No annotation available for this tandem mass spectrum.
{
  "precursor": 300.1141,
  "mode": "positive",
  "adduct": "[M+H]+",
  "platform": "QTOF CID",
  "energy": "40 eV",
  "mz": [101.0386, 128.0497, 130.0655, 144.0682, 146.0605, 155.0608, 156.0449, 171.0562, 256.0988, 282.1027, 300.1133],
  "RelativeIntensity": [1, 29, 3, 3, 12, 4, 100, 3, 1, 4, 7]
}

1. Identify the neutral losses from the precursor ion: H2O (water) to 282.1027
2. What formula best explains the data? C19H13N3O
3. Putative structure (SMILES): c1(NC(=O)c2cccc3cccnc23)cccc2ncccc12
